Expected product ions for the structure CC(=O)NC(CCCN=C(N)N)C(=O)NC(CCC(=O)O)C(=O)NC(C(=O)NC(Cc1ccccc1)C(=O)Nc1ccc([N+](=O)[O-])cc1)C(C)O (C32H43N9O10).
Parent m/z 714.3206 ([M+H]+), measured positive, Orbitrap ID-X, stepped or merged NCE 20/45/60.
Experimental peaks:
# s >30%
70.065 [C4H8N+], 84.044 [C4H6NO+], 95.060 [C5H7N2+], 102.055 [C4H8NO2+], 112.087 [C5H10N3+], 115.086 [C5H11N2O+], 120.081 [C8H10N+], 157.097 [C7H13N2O2+], 182.093 [C8H12N3O2+], 199.119 [C8H15N4O2+]
# m 5-30%
60.044 [C2H6NO+], 221.129 [C12H17N2O2+]
